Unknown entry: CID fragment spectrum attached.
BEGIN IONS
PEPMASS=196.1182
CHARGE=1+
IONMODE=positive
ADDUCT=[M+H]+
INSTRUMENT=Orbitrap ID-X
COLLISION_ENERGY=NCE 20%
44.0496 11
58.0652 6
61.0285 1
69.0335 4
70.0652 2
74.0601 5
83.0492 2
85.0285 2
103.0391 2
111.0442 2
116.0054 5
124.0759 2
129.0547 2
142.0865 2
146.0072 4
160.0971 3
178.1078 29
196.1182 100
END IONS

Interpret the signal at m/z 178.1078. C7H16NO4+. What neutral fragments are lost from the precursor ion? H2O (water) to 178.1078. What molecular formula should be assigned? C7H17NO5. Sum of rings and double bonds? 0. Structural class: Carbohydrates and carbohydrate conjugates. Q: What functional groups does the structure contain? alcohol; secondary amine. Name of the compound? meglumine. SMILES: CNCC(O)C(O)C(O)C(O)CO.
